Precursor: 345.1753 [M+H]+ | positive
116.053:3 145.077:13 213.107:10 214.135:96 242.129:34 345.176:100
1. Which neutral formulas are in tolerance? C15H22F6N2 (-2.0 ppm), C18H24N4OS (+2.7 ppm), C10H20F4N8O (-4.6 ppm), C19H25N2O2P (+7.7 ppm), C10H23ClF2N8O (+8.4 ppm); 50 CHNOPSFCl formulas within 10 ppm
2. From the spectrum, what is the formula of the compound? C18H24N4OS
3. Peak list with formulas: 242.129 C14H16N3O+, 214.135 C13H16N3+, 213.107 C10H17N2OS+, 145.077 C9H9N2+, 116.053 C5H10NS+
4. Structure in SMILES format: n1c(CN2CCCC2C(=O)N2CCSCC2)n(C)c2ccccc12
5. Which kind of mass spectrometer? Bruker timsTOF Pro 2
6. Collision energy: 20 eV
7. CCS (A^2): 184.5
